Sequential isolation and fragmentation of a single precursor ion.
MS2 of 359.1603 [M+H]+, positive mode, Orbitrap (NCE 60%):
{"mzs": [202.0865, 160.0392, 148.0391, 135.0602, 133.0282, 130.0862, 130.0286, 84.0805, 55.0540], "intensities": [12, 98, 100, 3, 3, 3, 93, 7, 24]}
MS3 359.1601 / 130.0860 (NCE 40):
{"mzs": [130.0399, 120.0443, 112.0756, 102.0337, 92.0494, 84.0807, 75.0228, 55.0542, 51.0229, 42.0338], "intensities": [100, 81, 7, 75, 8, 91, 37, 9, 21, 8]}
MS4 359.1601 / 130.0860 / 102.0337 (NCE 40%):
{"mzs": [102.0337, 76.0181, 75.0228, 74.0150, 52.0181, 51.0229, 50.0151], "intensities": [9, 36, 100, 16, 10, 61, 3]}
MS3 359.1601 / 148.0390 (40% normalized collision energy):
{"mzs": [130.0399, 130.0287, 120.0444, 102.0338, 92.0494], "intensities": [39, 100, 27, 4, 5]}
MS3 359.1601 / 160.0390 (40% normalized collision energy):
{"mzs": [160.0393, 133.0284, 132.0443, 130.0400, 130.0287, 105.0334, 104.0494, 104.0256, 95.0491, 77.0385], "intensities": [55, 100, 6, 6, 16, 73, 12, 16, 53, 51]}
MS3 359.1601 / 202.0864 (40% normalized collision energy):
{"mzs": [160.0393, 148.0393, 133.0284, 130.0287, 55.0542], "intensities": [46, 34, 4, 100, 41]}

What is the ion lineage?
C19H23N2O5+, minus C13H11NO3 gives C6H12NO2+
C19H23N2O5+, minus C11H17NO3 gives C8H6NO2+
C19H23N2O5+, minus C10H17NO3 gives C9H6NO2+
C19H23N2O5+, minus C7H11NO3 gives C12H12NO2+
1. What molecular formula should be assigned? C19H22N2O5
2. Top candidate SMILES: CC(C)C(C(=O)N1CCC(C)(C(=O)O)C1)N1C(=O)c2ccccc2C1=O
